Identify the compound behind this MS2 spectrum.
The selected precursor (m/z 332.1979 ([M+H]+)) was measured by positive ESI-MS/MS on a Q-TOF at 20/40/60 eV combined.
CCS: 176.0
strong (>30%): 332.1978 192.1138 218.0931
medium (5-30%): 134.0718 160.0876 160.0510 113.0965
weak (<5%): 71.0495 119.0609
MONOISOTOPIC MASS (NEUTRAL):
331.1896
Elemental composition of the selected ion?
C18H26N3O3+
Which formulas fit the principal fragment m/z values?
218.0931 C11H12N3O2+, 192.1138 C10H14N3O+, 160.0876 C9H10N3+, 160.0510 C8H6N3O+, 134.0718 C7H8N3+, 113.0965 C7H13O+, 71.0495 C4H7O+
Identify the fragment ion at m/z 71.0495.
C4H7O+
Identify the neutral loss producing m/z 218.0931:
C7H14O
Top-ranked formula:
C18H25N3O3
double_bond_equivalents:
8
Which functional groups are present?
amide, methoxy, benzene ring, imidazole
Structure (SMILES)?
CCC1OCCCC1C(=O)Nc1nc2ccccc2n1CCOC
